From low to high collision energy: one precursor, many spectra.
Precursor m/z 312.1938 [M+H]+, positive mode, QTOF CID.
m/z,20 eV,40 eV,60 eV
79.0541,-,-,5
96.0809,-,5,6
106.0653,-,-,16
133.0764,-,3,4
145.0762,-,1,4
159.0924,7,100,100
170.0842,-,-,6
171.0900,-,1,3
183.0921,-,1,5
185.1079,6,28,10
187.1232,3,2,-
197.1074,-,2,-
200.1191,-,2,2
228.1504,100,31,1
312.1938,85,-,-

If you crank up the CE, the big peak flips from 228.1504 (C14H18N3+) to 159.0924 (C10H11N2+).
1. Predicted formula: C16H21N7
2. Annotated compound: 5-methyl-2-{1-[(1-methyl-1H-1,2,3,4-tetrazol-5-yl)methyl]piperidin-3-yl}-1H-1,3-benzodiazole
3. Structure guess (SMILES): Cc1ccc2[nH]c(C3CCCN(Cc4nnnn4C)C3)nc2c1
